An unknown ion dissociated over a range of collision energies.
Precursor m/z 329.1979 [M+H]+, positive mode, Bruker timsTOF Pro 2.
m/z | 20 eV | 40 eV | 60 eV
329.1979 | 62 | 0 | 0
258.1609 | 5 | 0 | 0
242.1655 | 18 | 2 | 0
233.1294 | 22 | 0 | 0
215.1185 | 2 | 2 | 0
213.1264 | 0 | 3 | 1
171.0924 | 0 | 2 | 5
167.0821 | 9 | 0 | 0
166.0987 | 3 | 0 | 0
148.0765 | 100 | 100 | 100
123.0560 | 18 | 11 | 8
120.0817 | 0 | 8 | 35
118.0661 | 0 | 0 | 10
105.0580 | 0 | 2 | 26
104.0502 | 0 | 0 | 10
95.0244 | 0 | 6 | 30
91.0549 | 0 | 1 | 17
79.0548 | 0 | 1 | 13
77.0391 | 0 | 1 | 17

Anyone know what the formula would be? C18H24N4O2. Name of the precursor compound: 4-[2-(1-ethyl-1H-pyrazol-4-yl)morpholine-4-carbonyl]-N,N-dimethylaniline. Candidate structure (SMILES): CCn1cc(C2CN(C(=O)c3ccc(N(C)C)cc3)CCO2)cn1.
